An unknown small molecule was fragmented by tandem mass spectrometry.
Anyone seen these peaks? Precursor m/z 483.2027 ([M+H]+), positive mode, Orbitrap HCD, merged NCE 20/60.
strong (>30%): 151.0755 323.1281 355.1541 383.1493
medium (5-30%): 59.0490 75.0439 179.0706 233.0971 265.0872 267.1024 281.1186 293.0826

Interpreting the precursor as [M+H]+ gives M = 483.2027 - 1.0073, i.e. 482.1954 Da.
146 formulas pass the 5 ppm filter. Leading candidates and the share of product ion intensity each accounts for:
C18H30ClF3N8S -0.1 ppm, 94%
C19H36FN4O3PS2 +0.8 ppm, 81%
C20H36ClN2O7P +1.2 ppm, 78%
C25H30ClF3N2O2 +1.3 ppm, 94%
C27H30O8 +2.8 ppm, 100%
The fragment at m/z 59.0490 argues against C18H30ClF3N8S, since only C27H30O8 gives a fit, namely C3H7O+.
Top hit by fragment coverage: C27H30O8 [+2.8 ppm, RDBE 13]
Here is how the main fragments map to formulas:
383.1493 C22H23O6+, loss of C5H8O2
355.1541 C21H23O5+, loss of C6H8O3
323.1281 C20H19O4+, loss of C7H12O4
293.0826 C18H13O4+, loss of C9H18O4
281.1186 C18H17O3+, loss of C9H14O5
267.1024 C17H15O3+, loss of C10H16O5
265.0872 C17H13O3+, loss of C10H18O5
179.0706 C10H11O3+, loss of C17H20O5
151.0755 C9H11O2+, loss of C18H20O6
Observed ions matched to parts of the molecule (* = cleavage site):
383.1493 *C1c2cc3c(c4c2C2(CO4)C(=O)C(OC)=C(OC)C=C2CC(C)C1C)OCO3
Natural-product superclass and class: Shikimates and Phenylpropanoids / Lignans / Dibenzocyclooctadienes lignans
Spectrum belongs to Heteroclitin D (C27H30O8); structure given as CC=C(C)C(=O)OC1c2cc3c(c4c2C2(CO4)C(=O)C(OC)=C(OC)C=C2CC(C)C1C)OCO3.
